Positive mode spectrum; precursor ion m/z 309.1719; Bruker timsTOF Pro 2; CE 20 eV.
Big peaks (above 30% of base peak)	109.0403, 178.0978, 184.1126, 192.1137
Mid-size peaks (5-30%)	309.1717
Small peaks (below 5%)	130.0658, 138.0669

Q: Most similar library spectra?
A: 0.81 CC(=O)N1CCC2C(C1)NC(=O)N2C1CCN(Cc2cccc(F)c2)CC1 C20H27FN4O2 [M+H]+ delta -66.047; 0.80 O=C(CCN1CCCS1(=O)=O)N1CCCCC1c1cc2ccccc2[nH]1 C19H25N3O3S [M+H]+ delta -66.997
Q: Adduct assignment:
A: [M+H]+
Q: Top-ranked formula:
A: C18H20N4O
Q: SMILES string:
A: Cn1nccc1C(=O)N1CCCCC1c1cc2ccccc2[nH]1
